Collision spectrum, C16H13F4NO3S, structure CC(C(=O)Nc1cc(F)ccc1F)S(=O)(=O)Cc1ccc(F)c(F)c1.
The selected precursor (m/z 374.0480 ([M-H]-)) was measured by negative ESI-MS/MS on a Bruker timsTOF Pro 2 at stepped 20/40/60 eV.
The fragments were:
Mz: [63.9635, 107.0299, 127.0362, 128.0349, 155.0674, 182.0415, 219.0297, 374.0482]
RelativeIntensity: [4, 3, 25, 3, 100, 3, 14, 62]
assignment: ["O2S-", "C7H4F-", "C7H5F2-", null, null, null, "C9H9F2O2S-", "C16H12F4NO3S-"]
CCS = 176.1
